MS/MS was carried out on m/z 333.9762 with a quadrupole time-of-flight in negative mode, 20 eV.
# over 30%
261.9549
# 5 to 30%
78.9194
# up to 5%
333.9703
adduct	[M-H]-
neutral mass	334.9827
formula	C11H14BrNO4S
precursor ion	C11H13BrNO4S-
fragments	261.9549 C8H9BrNO2S-; 78.9194 Br-
smiles	Cc1cccc(S(=O)(=O)N(C)CCC(=O)O)c1Br
name	3-(N-methyl-2-bromo-3-methylbenzenesulfonamido)propanoic acid
